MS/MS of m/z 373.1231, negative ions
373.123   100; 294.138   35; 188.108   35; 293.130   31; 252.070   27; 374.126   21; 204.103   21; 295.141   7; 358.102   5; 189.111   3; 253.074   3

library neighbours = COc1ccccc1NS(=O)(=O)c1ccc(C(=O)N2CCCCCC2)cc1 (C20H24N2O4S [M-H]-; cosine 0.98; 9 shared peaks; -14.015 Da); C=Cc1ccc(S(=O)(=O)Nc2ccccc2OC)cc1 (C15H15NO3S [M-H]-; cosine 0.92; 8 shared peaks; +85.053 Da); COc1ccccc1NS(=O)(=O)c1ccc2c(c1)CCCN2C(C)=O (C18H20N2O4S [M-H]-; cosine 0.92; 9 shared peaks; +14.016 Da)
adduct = [M-H]-
formula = C19H22N2O4S
smiles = c1(C(=O)N2CCCCC2)ccc(S(=O)(=O)Nc2ccccc2OC)cc1
instrument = Bruker timsTOF Pro 2
collision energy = stepped 20/40/60 eV
ccs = 190.7
